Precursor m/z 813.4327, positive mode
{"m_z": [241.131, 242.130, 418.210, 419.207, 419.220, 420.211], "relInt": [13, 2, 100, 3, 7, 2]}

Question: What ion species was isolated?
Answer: [2M+Na]+
Question: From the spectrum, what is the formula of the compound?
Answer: C23H29N3O3
Question: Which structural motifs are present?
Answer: amide; methoxy; urea; benzene ring; piperidine
Question: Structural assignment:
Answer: COc1cc(C)ccc1CNC(=O)N1CCC(C(=O)NCc2ccccc2)CC1
Question: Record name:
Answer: N4-benzyl-N1-[(2-methoxy-4-methylphenyl)methyl]piperidine-1,4-dicarboxamide
Question: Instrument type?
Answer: Bruker timsTOF Pro 2
Question: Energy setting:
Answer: 60 eV
Question: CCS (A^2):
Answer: 280.3
